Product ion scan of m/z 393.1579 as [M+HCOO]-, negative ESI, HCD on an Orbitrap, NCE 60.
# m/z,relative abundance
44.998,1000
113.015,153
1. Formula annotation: C17H21FN4O3
2. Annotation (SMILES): Cc1noc(C)c1CC(=O)NC1CCC(Oc2ncc(F)cn2)CC1
